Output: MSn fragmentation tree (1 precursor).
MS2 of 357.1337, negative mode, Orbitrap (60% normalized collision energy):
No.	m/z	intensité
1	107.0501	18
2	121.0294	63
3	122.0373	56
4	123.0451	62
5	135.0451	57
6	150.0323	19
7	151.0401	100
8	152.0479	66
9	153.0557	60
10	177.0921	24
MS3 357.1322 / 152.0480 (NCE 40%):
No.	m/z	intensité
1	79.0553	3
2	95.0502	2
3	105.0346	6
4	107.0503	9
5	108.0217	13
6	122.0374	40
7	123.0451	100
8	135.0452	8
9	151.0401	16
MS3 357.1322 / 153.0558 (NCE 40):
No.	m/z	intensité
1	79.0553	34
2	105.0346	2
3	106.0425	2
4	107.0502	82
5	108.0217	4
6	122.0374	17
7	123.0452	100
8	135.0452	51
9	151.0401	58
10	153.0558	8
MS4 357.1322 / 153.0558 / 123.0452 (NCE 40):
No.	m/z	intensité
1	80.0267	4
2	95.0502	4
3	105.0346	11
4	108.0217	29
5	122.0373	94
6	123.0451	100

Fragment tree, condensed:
C20H21O6-, minus C12H13O3 gives C8H8O3-
C20H21O6-, minus C12H12O3 gives C8H9O3-, minus CH2O gives C7H7O2-
Which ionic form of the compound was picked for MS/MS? [M-H]-
Which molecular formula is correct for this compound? C20H22O6
Q: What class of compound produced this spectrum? Diphenylethers
State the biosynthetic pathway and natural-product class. Polyketides; Diphenyl ethers (DPEs)
Identify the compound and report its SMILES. CC(C)=CCc1ccc(Oc2c(O)cc(C)cc2CO)c(C(=O)O)c1O
Which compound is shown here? 2-Hydroxy-6-[2-hydroxy-6-(hydroxymethyl)-4-methyl-phenoxy]-3-(3-methylbut-2-enyl)benzoic acid
Source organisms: Trichoderma harzianum, Talaromyces pinophilus
